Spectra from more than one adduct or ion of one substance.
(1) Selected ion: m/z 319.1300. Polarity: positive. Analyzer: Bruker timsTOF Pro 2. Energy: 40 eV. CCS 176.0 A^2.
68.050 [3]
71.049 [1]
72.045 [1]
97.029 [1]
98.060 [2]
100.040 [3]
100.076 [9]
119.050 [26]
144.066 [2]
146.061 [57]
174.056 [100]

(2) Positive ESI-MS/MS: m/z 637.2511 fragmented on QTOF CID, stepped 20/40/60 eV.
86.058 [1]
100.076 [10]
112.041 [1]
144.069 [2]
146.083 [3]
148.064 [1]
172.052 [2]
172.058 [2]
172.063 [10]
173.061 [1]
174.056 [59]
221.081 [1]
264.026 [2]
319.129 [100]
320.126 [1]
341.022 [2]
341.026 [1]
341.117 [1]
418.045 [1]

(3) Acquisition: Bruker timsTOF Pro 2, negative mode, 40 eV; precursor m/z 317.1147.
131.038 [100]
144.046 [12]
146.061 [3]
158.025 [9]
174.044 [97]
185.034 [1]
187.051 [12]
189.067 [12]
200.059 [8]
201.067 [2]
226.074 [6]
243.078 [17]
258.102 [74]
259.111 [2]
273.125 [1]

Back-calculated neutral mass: 318.1227 from 319.1300 as [M+H]+; 318.1219 from 637.2511 as [2M+H]+; 318.1220 from 317.1147 as [M-H]-.
Q: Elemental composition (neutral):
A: C16H18N2O5
Q: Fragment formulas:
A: from the [M-H]- precursor, 258.102 C14H14N2O3-, 243.078 C13H11N2O3-, 189.067 C10H9N2O2-, 174.044 C9H6N2O2-, 131.038 C8H5NO-
Q: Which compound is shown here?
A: 3-methoxy-1-(5-methoxy-1H-indole-2-carbonyl)pyrrolidine-3-carboxylic acid
Q: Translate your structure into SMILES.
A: COc1ccc2[nH]c(C(=O)N3CCC(OC)(C(=O)O)C3)cc2c1
